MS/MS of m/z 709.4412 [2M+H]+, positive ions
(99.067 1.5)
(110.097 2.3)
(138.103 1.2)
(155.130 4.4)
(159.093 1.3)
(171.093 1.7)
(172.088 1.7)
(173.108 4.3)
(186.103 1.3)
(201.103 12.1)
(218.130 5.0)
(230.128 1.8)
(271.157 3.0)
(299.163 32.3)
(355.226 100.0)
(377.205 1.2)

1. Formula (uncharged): C19H26N6O
2. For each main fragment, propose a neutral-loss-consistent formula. 355.226 C19H27N6O+, 299.163 C15H19N6O+, 218.130 C12H16N3O+, 201.103 C12H13N2O+, 173.108 C11H13N2+, 155.130 C7H15N4+
3. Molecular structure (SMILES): CC(C)(C)n1cc(CNC2CC(=O)N(C3CC3)C2c2cccnc2)nn1
4. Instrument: Bruker timsTOF Pro 2
5. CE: stepped 20/40/60 eV
6. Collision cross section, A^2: 269.1
